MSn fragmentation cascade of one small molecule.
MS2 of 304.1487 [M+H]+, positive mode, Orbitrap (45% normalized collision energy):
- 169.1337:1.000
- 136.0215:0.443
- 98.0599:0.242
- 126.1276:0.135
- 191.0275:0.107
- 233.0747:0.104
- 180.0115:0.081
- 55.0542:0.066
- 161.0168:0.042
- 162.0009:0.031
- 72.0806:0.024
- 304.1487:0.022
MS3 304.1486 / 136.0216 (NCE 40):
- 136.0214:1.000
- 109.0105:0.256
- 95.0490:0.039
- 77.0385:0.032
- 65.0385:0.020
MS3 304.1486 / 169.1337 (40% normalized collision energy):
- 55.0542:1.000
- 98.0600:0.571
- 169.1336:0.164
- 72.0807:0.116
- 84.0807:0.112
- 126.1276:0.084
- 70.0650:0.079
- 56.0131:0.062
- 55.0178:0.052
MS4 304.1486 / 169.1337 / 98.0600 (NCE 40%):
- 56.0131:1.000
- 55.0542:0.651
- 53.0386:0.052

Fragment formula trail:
C16H22N3OS+, minus C9H16N2O gives C7H6NS+
C16H22N3OS+, minus C7H5NS gives C9H17N2O+, minus C4H9N gives C5H8NO+
1. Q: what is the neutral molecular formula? C16H21N3OS
2. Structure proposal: C1CCN(CCCCNC(=O)c2nc3ccccc3s2)C1
